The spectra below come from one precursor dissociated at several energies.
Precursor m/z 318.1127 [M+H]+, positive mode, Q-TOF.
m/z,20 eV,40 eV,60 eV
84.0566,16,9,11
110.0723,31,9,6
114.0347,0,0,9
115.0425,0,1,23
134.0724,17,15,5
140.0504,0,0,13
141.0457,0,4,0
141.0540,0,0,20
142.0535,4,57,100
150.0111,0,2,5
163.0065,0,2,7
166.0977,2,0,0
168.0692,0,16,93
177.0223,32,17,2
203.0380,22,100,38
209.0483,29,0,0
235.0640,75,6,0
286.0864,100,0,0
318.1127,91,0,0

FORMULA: C15H16ClN5O
SMILES: COC1CC(c2nc(C)n[nH]2)N(c2ccc(C#N)c(Cl)c2)C1
